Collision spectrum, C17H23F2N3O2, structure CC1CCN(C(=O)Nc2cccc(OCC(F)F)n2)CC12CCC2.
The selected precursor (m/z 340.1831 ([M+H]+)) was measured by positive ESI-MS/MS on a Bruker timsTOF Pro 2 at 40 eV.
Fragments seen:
mz,intensity,formula
201.048,999,C8H7F2N2O2+
81.071,106,C6H9+
181.042,95,C8H6FN2O2+
140.144,75,C9H18N+
119.025,58,
158.042,53,C7H6F2NO+
166.123,39,
137.035,36,C6H5N2O2+
138.129,28,C9H16N+
95.086,27,C7H11+
123.118,27,C9H15+
175.069,25,C7H9F2N2O+
79.055,21,
Collision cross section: 182.7
